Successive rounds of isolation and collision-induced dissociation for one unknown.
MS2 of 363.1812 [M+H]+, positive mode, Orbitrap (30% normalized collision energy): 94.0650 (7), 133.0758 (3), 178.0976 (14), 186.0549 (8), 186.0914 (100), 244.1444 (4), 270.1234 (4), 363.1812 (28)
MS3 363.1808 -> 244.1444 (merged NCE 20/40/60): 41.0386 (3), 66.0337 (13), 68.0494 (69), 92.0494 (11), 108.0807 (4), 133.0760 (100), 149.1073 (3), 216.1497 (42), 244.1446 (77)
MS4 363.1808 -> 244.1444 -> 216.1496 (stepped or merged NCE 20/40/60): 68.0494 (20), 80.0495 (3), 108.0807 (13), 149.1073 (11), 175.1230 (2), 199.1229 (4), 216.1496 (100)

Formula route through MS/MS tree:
C21H23N4O2+ -(C7H5NO)-> C14H18N3O+ -(CO)-> C13H18N3+
formula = C21H22N4O2
smiles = Cc1cc(C(=O)N2CCCC(c3nc4ccccc4o3)C2)nc(C2CC2)n1
